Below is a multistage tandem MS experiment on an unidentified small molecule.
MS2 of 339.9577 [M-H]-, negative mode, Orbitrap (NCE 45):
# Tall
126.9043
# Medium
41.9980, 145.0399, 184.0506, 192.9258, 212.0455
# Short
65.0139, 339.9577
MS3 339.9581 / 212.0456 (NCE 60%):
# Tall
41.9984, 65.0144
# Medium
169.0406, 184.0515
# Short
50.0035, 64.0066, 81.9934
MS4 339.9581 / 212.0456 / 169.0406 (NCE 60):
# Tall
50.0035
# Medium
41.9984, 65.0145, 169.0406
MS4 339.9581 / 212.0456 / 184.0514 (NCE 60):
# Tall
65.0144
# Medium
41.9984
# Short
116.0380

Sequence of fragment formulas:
C11H7IN3O2-, minus HI gives C11H6N3O2-, minus CHNO gives C10H5N2O-
C11H7IN3O2-, minus HI gives C11H6N3O2-, minus CO gives C10H6N3O-
1. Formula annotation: C11H8IN3O2
2. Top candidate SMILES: O=C(Nc1[nH]c(=O)ncc1I)c1ccccc1
